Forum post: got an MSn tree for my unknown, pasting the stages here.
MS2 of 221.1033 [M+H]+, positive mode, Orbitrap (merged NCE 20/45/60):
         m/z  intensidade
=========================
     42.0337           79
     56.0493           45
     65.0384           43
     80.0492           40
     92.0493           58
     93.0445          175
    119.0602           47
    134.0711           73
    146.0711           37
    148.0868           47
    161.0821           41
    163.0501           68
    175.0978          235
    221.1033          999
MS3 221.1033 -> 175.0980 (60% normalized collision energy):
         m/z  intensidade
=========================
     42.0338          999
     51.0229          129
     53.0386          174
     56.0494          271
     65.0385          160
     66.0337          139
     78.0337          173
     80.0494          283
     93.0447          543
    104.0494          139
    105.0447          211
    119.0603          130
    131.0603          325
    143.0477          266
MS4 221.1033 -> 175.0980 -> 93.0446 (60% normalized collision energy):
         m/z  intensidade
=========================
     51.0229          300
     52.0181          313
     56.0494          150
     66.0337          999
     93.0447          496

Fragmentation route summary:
C10H13N4O2+ -(CH2O2)-> C9H11N4+ -(C4H6N2)-> C5H5N2+
FORMULA: C10H12N4O2
SMILES: Cc1nn(C)cc1-c1ccn(CC(=O)O)n1
